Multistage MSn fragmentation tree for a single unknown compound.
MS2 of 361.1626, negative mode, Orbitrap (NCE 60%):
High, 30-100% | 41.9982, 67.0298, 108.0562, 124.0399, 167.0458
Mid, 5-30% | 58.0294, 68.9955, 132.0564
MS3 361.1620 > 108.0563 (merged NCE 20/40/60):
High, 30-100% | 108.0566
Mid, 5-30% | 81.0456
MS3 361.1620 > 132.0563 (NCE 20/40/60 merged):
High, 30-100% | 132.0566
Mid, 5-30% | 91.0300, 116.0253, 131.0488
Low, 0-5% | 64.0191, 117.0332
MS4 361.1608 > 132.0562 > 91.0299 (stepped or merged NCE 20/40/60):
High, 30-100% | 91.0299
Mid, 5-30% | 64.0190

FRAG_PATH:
C16H21N6O4- -(C11H15N3O4)-> C5H6N3-
C16H21N6O4- -(C9H15N3O4)-> C7H6N3- -(C2H3N)-> C5H3N2-
Q: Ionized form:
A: [M-H]-
Q: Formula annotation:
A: C16H22N6O4
Q: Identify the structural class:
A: Amino acids, peptides, and analogues
Q: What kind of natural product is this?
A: Amino acids and Peptides > Small peptides
Q: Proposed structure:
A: NC(=O)C1CCCN1C(=O)C(Cc1cnc[nH]1)NC(=O)C1CCC(=O)N1
Q: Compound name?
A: protirelin
Q: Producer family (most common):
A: Hominidae
